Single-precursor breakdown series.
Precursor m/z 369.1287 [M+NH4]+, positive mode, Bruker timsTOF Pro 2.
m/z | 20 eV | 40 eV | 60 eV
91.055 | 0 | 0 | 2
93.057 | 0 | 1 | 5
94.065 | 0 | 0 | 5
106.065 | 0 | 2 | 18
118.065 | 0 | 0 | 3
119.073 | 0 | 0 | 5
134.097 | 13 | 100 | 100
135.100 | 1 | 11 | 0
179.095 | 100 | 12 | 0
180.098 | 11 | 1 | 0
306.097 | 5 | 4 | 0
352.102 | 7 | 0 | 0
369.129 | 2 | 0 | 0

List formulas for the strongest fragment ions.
134.097 C9H12N+
Formula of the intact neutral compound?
C17H18FNO4S
Elucidated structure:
C(=O)(O)C(C)(C)c1ccc(NS(=O)(=O)c2cccc(F)c2C)cc1
